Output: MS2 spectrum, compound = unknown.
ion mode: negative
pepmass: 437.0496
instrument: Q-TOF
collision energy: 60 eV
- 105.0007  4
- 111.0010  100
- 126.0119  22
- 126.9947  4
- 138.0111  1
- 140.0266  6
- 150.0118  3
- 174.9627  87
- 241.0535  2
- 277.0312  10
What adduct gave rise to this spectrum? [M-H]-. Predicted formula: C20H20Cl2N2O3S. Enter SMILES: O=C(NC1CCN(c2ccc(Cl)cc2)C1)C1(S(=O)(=O)c2ccc(Cl)cc2)CC1.
